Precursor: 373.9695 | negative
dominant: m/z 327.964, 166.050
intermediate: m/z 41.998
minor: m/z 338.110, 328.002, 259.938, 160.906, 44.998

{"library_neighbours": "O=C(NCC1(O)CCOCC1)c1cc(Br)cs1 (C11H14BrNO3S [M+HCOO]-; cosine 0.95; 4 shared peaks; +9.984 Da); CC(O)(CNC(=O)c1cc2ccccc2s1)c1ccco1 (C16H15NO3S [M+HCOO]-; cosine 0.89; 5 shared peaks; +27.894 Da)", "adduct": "[M+HCOO]-", "neutral_mass": "328.9721", "formula": "C12H12BrNO3S", "precursor_ion": "C13H13BrNO5S-", "neutral_losses": "CH2O2 (formic acid from the adduct) to 327.964", "groups": "amide, alcohol, furan, thiophene, aryl bromide", "smiles": "CC(O)(CNC(=O)c1cc(Br)cs1)c1ccco1", "instrument": "Orbitrap ID-X", "collision_energy": "NCE 20"}
